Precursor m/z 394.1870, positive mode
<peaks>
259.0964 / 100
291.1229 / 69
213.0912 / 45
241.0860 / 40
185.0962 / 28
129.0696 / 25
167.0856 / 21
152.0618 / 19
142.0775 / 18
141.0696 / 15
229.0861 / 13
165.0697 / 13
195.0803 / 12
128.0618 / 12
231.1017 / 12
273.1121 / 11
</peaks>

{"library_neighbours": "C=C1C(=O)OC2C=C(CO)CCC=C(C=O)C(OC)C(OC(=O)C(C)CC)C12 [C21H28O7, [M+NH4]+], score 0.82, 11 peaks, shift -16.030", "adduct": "[M+NH4]+", "neutral_mass": "376.1522", "candidate_formulas": "C21H28O2S2 (+0.3 ppm), C20H24O7 (+2.6 ppm), C14H26ClN6O2P (-3.1 ppm), C16H23F3N4OS (-3.4 ppm), C10H22F2N6O7 (+3.6 ppm); 52 CHNOPSFCl formulas within 5 ppm", "formula": "C20H24O7", "precursor_ion": "C20H28NO7+", "class": "Terpene lactones", "groups": "ester, lactone, aldehyde, alcohol, methoxy", "smiles": "C=C(C)C(=O)OC1C(C=O)=CCCC(CO)=CC2OC(=O)C(=C)C2C1OC", "instrument": "Orbitrap ID-X", "collision_energy": "NCE 15/20/60 merged"}
